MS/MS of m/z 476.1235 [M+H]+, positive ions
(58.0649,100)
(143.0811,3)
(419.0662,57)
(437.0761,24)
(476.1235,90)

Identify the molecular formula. C18H23F2N5O4S2. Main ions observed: 419.0662 C15H17F2N4O4S2+; 58.0649 C3H8N+. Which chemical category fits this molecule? Aryl thioethers. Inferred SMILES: CC(Nc1cc(NS(=O)(=O)N2CCC2)nc(SCc2cccc(F)c2F)n1)C(O)CO. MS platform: Orbitrap ID-X. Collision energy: NCE 20.
